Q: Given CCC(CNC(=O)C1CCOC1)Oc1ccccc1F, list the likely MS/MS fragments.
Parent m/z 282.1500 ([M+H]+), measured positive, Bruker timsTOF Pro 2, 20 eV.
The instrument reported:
> 71.0497 23 C4H7O+
> 72.0813 219 C4H10N+
> 99.0446 318 C5H7O2+
> 116.0711 328 C5H10NO2+
> 128.0709 118 C6H10NO2+
> 170.1179 999 C9H16NO2+
> 184.1136 99 C10H15FNO+
> 282.1502 120 C15H21FNO3+
Collision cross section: 164.1
